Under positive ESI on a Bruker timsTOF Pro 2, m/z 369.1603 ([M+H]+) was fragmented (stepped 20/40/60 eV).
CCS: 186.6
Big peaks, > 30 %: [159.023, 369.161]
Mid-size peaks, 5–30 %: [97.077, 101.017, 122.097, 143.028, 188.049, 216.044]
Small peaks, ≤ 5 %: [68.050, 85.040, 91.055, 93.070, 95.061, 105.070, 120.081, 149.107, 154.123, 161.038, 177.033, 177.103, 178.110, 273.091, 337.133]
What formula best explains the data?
C16H24N4O4S
Connectivity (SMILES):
COC1C2CC3CN(C(=O)CNS(=O)(=O)c4cn(C)c(C)n4)C1C3C2
